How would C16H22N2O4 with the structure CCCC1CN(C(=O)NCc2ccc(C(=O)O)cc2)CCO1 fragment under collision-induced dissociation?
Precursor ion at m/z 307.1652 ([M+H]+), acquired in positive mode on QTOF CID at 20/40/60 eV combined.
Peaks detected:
S (above 30% of base peak): m/z 130.123 [C7H16NO+]
M (5-30%): m/z 307.165 [C16H23N2O4+]	236.111	135.044 [C8H7O2+]	107.049 [C7H7O+]	74.060 [C3H8NO+]
W (below 5%): m/z 112.113 [C7H14N+]	69.070 [C5H9+]
Collision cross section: 179.9
